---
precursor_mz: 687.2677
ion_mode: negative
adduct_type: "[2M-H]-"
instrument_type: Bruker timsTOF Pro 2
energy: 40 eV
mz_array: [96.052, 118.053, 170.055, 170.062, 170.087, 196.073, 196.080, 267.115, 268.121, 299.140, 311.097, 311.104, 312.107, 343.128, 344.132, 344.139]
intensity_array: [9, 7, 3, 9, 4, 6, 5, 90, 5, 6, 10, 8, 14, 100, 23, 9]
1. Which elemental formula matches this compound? C18H20N2O5
2. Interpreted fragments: 343.128 C18H19N2O5-, 311.104 C17H15N2O4-, 299.140 C17H19N2O3-, 267.115 C16H15N2O2-, 170.062 C11H8NO-
3. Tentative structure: C(CNC(=O)c1ccc2ccccc2c1)C(=O)NC(COC)C(=O)O
